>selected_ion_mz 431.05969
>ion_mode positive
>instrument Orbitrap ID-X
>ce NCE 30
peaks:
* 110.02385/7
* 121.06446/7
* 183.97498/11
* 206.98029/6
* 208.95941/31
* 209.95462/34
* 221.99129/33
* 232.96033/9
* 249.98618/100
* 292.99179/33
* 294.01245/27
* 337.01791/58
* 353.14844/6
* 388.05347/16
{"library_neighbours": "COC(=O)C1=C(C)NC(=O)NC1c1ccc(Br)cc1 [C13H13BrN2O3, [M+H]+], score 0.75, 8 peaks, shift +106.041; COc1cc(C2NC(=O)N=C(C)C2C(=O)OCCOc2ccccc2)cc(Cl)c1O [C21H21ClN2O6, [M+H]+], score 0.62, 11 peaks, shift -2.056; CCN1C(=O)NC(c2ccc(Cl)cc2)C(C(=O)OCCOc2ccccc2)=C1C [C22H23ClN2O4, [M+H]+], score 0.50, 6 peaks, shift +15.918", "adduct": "[M+H]+", "formula": "C20H19BrN2O4", "precursor_ion": "C20H20BrN2O4+", "rdbe": "12", "smiles": "CC1=C(C(=O)OCCOc2ccccc2)C(c2ccc(Br)cc2)NC(=O)N1"}
